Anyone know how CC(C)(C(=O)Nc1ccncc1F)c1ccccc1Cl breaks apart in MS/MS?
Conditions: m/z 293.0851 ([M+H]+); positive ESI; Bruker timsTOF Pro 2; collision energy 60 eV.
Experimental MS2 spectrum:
{"msms": [[89.0390, 84], [91.0545, 21], [96.0250, 22, "C5H3FN+"], [99.0002, 44], [113.0516, 174, "C5H6FN2+"], [115.0548, 30], [125.0159, 999]]}
